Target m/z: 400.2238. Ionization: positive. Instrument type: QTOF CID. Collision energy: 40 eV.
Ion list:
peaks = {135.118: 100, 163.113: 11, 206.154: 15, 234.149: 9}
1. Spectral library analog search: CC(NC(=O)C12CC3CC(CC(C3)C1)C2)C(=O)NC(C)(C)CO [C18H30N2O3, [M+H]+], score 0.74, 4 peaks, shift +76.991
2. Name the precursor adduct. [M+H]+
3. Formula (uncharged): C22H29N3O4
4. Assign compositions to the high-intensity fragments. 234.149 C14H20NO2+; 206.154 C13H20NO+; 163.113 C11H15O+; 135.118 C10H15+
5. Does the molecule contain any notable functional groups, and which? amide, benzene ring
6. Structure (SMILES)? O=C(Nc1cccc(OCC(N)=O)c1)C(C)NC(=O)C12CC3CC(CC(C3)C1)C2
7. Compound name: 2-[(adamantan-1-yl)formamido]-N-[3-(carbamoylmethoxy)phenyl]propanamide
